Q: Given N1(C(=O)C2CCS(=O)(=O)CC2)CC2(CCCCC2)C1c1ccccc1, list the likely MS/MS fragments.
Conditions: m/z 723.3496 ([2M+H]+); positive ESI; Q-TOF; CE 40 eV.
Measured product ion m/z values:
> 30 %: 362.1790
5–30 %: 161.0274, 185.1331, 190.0541
≤ 5 %: 117.0707, 178.0539
